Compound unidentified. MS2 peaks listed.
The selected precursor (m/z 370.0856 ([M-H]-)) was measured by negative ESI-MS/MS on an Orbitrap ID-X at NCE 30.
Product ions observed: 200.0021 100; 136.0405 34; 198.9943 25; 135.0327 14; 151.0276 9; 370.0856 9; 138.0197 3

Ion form [M-H]-; neutral M computed as 370.0856 + 1.0073 = 371.0929.
Of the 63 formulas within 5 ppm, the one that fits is C18H17N3O4S (-3.0 ppm, RDBE 12).
Taking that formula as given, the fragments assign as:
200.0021 C7H6NO4S-, loss of C11H10N2
198.9943 C7H5NO4S-, loss of C11H11N2
136.0405 C7H6NO2-, loss of C11H10N2O2S
135.0327 C7H5NO2-, loss of C11H11N2O2S
Explained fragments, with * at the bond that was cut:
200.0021 *S(=O)(=O)c1ccc(O)c(C(N)=O)c1
198.9943 *S(=O)(=O)c1ccc(O)c(C(N)=O)c1
136.0405 *c1ccc(O)c(C(N)=O)c1
135.0327 *c1ccc(O)c(C(N)=O)c1
Here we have CD73-IN-1, C18H17N3O4S, whose SMILES is c1(S(=O)(=O)Nc2ccc3cc(C4CC4)[nH]c3c2)ccc(O)c(C(N)=O)c1.
